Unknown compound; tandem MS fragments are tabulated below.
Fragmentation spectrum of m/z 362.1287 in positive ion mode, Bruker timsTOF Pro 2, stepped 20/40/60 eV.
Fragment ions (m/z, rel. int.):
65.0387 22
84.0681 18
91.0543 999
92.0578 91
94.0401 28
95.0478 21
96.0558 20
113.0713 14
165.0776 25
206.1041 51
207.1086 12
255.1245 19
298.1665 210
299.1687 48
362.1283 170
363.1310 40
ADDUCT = [M+H]+
NEUTRAL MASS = 361.1209
PRECURSOR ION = C16H20N5O3S+
FRAGMENTS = 206.1041 C9H12N5O+, 91.0543 C7H7+
DIAGNOSTIC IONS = 91.0543 = benzyl/tropylium
FORMULA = C16H19N5O3S
RDBE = 10
GROUPS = amide, aniline nitrogen, sulfonamide, benzene ring, piperazine
SMILES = Nc1nccnc1C(=O)N1CCN(S(=O)(=O)Cc2ccccc2)CC1
